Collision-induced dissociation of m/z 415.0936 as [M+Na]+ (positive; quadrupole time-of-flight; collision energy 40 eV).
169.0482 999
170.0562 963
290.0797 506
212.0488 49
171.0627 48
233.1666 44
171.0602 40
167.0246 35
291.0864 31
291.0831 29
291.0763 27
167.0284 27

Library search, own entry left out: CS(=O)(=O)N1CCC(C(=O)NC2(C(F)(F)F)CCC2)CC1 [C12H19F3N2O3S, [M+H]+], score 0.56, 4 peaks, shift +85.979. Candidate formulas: C21H17ClN4O2 (+1.0 ppm), C13H27Cl2FN4S2 (+1.4 ppm), C15H17F4N4O2P (+4.7 ppm); 178 CHNOPSFCl formulas within 10 ppm. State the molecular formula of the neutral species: C21H17ClN4O2. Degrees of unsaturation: 15. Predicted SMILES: c1cc(Cl)ccc1COc1ccccc1C(=O)NCc1nnc2ccccn12. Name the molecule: 2-[(4-chlorophenyl)methoxy]-N-({[1,2,4]triazolo[4,3-a]pyridin-3-yl}methyl)benzamide.
